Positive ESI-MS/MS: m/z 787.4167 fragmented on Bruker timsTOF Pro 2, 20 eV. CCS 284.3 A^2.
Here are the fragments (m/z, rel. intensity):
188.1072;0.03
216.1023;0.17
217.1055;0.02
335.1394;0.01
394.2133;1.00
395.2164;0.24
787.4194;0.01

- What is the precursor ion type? [2M+H]+
- Identify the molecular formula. C23H27N3O3
- Give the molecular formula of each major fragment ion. 394.2133 C23H28N3O3+; 216.1023 C13H14NO2+; 188.1072 C12H14NO+
- Structure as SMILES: CC(C)NC(=O)c1ccc(NC(=O)C2CCCN2C(=O)Cc2ccccc2)cc1
- Name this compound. 1-(2-phenylacetyl)-N-{4-[(propan-2-yl)carbamoyl]phenyl}pyrrolidine-2-carboxamide
